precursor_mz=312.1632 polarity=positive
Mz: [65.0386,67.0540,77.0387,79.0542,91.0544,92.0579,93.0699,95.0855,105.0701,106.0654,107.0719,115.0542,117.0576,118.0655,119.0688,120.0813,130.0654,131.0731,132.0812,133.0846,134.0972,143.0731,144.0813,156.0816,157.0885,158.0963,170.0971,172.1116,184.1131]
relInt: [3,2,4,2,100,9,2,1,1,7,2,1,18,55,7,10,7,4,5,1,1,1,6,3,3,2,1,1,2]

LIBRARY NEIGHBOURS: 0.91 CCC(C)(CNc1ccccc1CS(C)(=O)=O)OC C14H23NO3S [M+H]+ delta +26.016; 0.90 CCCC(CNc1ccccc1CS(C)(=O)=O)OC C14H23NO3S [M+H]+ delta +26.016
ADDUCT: [M+H]+
NEUTRAL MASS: 311.1555
CANDIDATE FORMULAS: C16H25NO3S (+1.3 ppm), C11H20F3N5O2 (-3.2 ppm), C13H23F2NO5 (+4.8 ppm), C13H24ClF2N3O (-5.4 ppm); 25 CHNOPSFCl formulas within 10 ppm
FORMULA: C16H25NO3S
FRAGMENTS: 118.0655 C8H8N+, 117.0576 C8H7N+, 91.0544 C7H7+
DIAGNOSTIC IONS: 91.0544 = benzyl/tropylium, 77.0387 = phenyl
GROUPS: sulfone; methoxy; aniline nitrogen; benzene ring
SMILES: COC(CNc1ccccc1CS(C)(=O)=O)C1CCCC1
INSTRUMENT: Bruker timsTOF Pro 2
COLLISION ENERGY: 60 eV
CCS: 173.3
